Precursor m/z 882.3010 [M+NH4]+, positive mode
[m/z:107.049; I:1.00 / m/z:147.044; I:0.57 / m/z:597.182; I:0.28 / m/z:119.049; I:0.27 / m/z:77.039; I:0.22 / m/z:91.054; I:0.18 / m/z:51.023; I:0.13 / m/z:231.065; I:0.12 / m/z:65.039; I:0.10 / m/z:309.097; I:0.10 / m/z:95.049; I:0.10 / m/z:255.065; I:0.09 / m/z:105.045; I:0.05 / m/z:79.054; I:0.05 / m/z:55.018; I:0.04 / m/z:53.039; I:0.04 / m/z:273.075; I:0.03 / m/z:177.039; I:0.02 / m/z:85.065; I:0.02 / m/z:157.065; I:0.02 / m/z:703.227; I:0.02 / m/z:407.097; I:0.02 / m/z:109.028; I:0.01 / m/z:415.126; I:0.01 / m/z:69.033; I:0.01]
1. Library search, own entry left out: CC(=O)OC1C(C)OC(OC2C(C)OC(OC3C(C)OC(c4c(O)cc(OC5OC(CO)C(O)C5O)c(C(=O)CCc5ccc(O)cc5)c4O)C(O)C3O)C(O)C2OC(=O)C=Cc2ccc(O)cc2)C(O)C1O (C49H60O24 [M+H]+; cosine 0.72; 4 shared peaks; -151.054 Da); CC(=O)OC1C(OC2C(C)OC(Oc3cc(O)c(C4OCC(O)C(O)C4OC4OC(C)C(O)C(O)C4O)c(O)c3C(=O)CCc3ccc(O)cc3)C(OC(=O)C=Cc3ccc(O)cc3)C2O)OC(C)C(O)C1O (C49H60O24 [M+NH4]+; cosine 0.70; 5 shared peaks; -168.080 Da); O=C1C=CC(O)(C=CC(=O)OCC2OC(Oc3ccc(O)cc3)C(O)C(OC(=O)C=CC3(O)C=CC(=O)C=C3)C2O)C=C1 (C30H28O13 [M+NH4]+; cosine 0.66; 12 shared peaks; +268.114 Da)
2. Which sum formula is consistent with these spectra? C40H48O21
3. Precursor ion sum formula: C40H52NO21+
4. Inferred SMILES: CC(C)CC1(C(=O)OCc2ccc(OC3OC(CO)C(O)C(O)C3O)cc2)CC(=O)OC(C(=O)O)CC(=O)OCC2OC(O1)C(OC(=O)C=Cc1ccc(O)cc1)C(O)C2O
5. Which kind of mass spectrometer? Orbitrap ID-X, MSn scans merged into one pseudo-MS2
6. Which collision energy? NCE 15/20/40/60 merged
